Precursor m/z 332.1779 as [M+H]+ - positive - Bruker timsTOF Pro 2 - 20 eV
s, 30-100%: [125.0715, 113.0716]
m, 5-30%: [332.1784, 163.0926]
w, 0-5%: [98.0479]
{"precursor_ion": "C18H23FN3O2+", "fragments": "163.0926 C11H12F+, 125.0715 C6H9N2O+, 113.0716 C5H9N2O+", "formula": "C18H22FN3O2", "rdbe": "9", "groups": "amide; methoxy; benzene ring; pyrazole; aryl fluoride", "smiles": "COc1nn(C)cc1CNC(=O)C1(c2ccc(F)cc2)CCCC1"}
